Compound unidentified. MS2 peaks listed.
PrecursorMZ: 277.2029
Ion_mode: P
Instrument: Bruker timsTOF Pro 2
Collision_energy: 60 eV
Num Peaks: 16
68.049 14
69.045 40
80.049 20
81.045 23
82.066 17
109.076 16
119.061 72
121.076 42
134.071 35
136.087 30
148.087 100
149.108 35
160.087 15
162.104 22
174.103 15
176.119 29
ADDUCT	[M+H]+
FORMULA	C15H24N4O
SMILES	CC1CN(c2ccnc(C3CC3)n2)CC(C)N1CCO
NAME	2-[(2R,6S)-4-(2-cyclopropylpyrimidin-4-yl)-2,6-dimethylpiperazin-1-yl]ethan-1-ol
